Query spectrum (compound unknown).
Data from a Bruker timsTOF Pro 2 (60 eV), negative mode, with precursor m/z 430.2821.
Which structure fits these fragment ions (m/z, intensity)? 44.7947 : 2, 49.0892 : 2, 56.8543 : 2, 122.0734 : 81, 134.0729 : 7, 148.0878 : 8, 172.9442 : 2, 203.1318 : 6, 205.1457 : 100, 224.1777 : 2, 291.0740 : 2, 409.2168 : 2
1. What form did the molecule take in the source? [M+HCOO]-
2. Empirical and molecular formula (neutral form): C22H35N5O
3. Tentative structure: CCc1cc(N2CCC(NC(=O)NC3CCCCC34CCCC4)CC2)ncn1
